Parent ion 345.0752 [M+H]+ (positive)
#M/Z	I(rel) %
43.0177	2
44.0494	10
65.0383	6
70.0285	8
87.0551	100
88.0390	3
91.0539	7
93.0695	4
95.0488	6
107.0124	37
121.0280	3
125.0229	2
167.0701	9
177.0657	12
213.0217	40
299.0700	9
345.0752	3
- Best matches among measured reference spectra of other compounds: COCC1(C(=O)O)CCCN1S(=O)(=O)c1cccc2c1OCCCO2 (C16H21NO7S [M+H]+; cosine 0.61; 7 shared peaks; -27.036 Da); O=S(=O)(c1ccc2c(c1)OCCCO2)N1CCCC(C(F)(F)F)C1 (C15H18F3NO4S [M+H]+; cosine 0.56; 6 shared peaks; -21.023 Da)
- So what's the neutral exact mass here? 344.0678
- Neutral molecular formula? C13H16N2O7S
- What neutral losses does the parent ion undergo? CH2O2 (formic acid (or H2O + CO)) to 299.0700
- Total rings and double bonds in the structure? 7
- What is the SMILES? NC(=O)CC(NS(=O)(=O)c1ccc2c(c1)OCCCO2)C(=O)O
- MS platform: Orbitrap ID-X
- Energy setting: stepped or merged NCE 15/20/60
